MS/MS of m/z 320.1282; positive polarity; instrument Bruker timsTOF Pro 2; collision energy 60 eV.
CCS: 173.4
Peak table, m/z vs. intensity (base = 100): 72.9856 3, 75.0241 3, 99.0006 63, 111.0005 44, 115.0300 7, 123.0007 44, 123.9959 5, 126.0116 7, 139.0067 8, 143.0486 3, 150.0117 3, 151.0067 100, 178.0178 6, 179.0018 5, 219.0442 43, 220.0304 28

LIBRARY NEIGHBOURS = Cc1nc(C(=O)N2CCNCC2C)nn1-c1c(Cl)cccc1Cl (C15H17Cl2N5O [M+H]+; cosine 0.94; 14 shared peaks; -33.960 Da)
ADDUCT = [M+H]+
FORMULA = C15H18ClN5O
FRAGMENTS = 220.0304 C10H7ClN3O+, 219.0442 C10H8ClN4+, 178.0178 C8H5ClN3+, 111.0005 C6H4Cl+
SMILES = Cc1nc(C(=O)N2CCNCC2C)nn1-c1ccccc1Cl
